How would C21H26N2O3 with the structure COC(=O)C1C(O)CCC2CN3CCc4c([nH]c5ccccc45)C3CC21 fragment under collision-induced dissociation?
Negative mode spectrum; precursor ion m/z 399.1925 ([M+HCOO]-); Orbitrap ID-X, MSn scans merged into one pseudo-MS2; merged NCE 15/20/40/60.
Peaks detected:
44.998 (100) = CHO2-
156.082 (2) = C11H10N-
169.077 (10) = C11H9N2-
183.092 (3) = C12H11N2-
221.107 (3) = C15H13N2-
303.148 (31) = C20H19N2O-
335.174 (27) = C21H23N2O2-
353.184 (18)
